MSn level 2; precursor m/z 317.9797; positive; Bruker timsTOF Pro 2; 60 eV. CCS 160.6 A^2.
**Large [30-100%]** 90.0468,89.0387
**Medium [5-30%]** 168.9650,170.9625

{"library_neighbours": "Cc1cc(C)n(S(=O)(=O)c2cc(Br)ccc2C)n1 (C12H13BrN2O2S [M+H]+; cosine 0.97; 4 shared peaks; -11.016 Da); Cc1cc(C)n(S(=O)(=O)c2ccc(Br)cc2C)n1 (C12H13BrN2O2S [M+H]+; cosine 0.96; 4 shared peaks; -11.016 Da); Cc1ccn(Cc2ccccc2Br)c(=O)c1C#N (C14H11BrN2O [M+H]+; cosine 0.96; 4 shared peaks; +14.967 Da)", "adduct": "[M+H-H2O]+", "formula": "C11H14BrNO4S", "rdbe": "5", "smiles": "Cc1ccc(Br)cc1S(=O)(=O)NCCCC(=O)O"}
